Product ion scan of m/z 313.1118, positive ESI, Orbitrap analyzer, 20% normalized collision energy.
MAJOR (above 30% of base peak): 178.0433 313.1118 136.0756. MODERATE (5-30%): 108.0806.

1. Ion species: [M+H]+
2. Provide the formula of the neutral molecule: C16H16N4OS
3. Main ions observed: 178.0433 C8H8N3S+; 136.0756 C8H10NO+; 108.0806 C7H10N+
4. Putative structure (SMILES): Cc1ccc(C)n1CC(=O)Nc1nc(-c2ccccn2)cs1
